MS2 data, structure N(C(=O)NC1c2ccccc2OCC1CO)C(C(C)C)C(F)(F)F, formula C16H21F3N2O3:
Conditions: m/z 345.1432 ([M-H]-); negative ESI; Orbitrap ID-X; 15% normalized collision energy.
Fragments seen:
0-5%:
44.0137 [CH2NO-]
5-30%:
148.0399 [C8H6NO2-],148.0762 [C9H10NO-],178.0867 [C10H12NO2-],305.1303 [C16H18FN2O3-],325.1364 [C16H19F2N2O3-],345.1428 [C16H20F3N2O3-]
30-100%:
204.0658 [C11H10NO3-]
